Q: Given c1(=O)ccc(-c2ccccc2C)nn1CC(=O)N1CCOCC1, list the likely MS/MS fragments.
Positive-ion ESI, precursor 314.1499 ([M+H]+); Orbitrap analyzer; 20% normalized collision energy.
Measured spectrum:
dominant, 30-100%: [199.0866,227.0815]
intermediate, 5-30%: [88.0755]
